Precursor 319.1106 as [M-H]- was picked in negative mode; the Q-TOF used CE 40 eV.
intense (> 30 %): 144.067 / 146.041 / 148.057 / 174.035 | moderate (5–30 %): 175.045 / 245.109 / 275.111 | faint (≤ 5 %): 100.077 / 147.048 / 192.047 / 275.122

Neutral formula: C16H17FN2O4
Note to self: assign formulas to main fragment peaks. 245.109 C14H14FN2O-, 175.045 C10H6FNO-, 148.057 C9H7FN-, 146.041 C9H5FN-, 144.067 C6H10NO3-
Top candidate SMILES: O=C(O)CC1CN(C(=O)Cc2c[nH]c3cc(F)ccc23)CCO1
